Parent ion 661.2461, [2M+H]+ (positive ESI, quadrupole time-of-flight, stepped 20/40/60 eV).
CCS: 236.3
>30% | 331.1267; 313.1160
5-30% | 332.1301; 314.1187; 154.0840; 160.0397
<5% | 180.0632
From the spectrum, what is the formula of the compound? C15H17F3N2O3
Exercise: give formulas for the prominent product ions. 331.1267 C15H18F3N2O3+, 313.1160 C15H16F3N2O2+, 154.0840 C6H11F3N+
Propose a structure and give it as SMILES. CC1(C(F)(F)F)CCN(C(=O)NCc2cccc(C(=O)O)c2)C1
